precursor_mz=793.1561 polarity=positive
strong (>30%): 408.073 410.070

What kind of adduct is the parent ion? [2M+Na]+
From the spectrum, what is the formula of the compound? C19H16ClN3O4
MS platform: Bruker timsTOF Pro 2
Energy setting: 20/40/60 eV combined
CCS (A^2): 274.2
